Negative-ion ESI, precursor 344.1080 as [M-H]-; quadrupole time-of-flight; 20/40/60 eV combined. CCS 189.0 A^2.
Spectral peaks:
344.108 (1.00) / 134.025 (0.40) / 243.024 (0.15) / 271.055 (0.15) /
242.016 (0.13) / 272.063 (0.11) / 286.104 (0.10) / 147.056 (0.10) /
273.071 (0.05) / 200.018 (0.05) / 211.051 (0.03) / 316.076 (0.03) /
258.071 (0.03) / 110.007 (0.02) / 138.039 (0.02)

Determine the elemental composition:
C17H19N3O3S
Name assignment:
6-(ethylsulfanyl)-N-{3-[(methylcarbamoyl)methoxy]phenyl}pyridine-3-carboxamide
Annotated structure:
CCSc1ccc(C(=O)Nc2cccc(OCC(=O)NC)c2)cn1
